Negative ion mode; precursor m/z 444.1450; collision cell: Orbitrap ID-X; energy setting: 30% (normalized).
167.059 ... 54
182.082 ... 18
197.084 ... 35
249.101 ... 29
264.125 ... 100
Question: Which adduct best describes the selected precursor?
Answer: [M-H]-
Question: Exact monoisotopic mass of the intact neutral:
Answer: 445.1517
Question: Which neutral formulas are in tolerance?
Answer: C21H24ClN5O4 (+1.3 ppm), C19H32Cl2F2NO2P (+1.6 ppm), C10H27Cl2F2N9O4 (-1.9 ppm), C27H24FNO2S (+2.5 ppm), C10H22F6N9O2P (-3.5 ppm); 102 CHNOPSFCl formulas within 5 ppm
Question: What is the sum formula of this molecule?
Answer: C21H24ClN5O4
Question: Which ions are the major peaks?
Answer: 264.125 C14H18NO4-, 197.084 C11H9N4-, 182.082 C9H12NO3-
Question: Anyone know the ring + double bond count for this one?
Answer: 12
Question: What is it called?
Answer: 1-{6-CHLORO-[1,2,4]TRIAZOLO[4,3-A]PYRIDIN-3-YL}-N-(3,4,5-TRIMETHOXYPHENYL)PIPERIDINE-3-CARBOXAMIDE
Question: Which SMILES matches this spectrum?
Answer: COc1cc(NC(=O)C2CCCN(c3nnc4ccc(Cl)cn34)C2)cc(OC)c1OC
